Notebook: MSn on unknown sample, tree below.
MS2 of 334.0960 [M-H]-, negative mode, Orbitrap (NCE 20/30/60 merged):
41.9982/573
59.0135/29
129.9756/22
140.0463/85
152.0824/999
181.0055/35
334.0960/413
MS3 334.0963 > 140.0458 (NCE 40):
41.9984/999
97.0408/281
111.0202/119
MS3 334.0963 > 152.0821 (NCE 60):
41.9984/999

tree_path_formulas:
C16H17ClN3O3- -(C9H7ClO2)-> C7H10N3O-
Formula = C16H18ClN3O3
Smiles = Cc1nn(C)c(C)c1C(=O)NC(CC(=O)O)c1cccc(Cl)c1
